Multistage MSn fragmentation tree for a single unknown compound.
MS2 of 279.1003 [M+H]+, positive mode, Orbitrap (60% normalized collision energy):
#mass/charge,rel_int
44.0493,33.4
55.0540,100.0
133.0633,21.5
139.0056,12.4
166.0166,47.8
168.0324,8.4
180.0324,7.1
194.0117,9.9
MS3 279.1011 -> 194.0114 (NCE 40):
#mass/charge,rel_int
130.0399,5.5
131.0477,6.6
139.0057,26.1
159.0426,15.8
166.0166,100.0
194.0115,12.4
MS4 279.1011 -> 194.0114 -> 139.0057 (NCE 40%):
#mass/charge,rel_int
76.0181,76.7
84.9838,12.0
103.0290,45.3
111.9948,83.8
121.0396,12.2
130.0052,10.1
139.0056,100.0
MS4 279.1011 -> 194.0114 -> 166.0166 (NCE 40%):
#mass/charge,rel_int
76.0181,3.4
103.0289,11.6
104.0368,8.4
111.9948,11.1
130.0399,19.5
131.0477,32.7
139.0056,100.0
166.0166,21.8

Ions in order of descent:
C13H16ClN4O+ -(C5H11N)-> C8H5ClN3O+ -(C2HNO)-> C6H4ClN2+
C13H16ClN4O+ -(C5H11N)-> C8H5ClN3O+ -(CO)-> C7H5ClN3+
formula	C13H15ClN4O
smiles	CN(CC1CC1)C(=O)Nc1ccc(Cl)c2cn[nH]c12
